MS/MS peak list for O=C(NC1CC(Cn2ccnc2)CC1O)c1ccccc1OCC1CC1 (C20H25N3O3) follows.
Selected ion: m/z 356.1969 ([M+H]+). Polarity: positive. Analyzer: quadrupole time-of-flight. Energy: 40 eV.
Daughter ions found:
**large [above 30% of base peak]** 96.0813 [C6H10N+],121.0291 [C7H5O2+],123.0925 [C7H11N2+],182.1295 [C9H16N3O+],236.1761
**medium [5-30%]** 69.0450 [C3H5N2+],79.0546 [C6H7+],97.0656 [C6H9O+],114.0919 [C6H12NO+],133.0295 [C8H5O2+],138.0558 [C7H8NO2+],147.0816 [C10H11O+],302.1498 [C16H20N3O3+]
CCS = 191.3
